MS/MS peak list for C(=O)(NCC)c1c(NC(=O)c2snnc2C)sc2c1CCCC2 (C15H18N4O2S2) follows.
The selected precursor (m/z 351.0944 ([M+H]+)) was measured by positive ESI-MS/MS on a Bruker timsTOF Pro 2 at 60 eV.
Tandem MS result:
over 30%: m/z 150.0379 [C8H8NS+], 178.0331 [C9H8NOS+], 206.0277 [C10H8NO2S+], 216.0483
5 to 30%: m/z 91.0546, 116.0500, 123.0271, 135.0270 [C8H7S+], 138.0013, 174.0385 [C10H8NS+], 180.0500, 188.0535 [C11H10NS+]
